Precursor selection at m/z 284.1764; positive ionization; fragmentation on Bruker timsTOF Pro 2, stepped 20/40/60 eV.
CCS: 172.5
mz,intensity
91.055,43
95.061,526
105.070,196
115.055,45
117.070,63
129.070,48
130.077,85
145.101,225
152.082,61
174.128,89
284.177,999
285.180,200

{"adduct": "[M+H]+", "formula": "C17H21N3O", "groups": "amide; benzene ring; pyrrolidine; pyrazole", "smiles": "Cc1cnn(CC(=O)N2CCC(c3ccccc3C)C2)c1", "name": "2-(4-methyl-1H-pyrazol-1-yl)-1-[3-(2-methylphenyl)pyrrolidin-1-yl]ethan-1-one"}
